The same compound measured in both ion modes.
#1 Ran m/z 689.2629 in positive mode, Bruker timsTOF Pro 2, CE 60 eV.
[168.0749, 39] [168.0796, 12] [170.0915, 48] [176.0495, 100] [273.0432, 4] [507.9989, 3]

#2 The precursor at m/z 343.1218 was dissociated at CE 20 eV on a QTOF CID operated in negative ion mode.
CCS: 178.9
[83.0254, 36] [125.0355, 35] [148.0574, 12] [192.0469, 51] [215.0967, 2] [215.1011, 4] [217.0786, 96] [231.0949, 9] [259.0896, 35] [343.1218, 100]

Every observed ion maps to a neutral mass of 344.1278 from 689.2629 as [2M+H]+; 344.1291 from 343.1218 as [M-H]-.
Which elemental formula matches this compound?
C17H17FN4O3
Give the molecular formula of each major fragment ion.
from the [2M+H]+ precursor, 170.0915 C7H12N3O2+; 168.0749 C7H10N3O2+
Give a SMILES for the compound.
Cc1nnc(C2CN(C(=O)c3cc4c(C)cc(F)cc4[nH]3)CCO2)o1
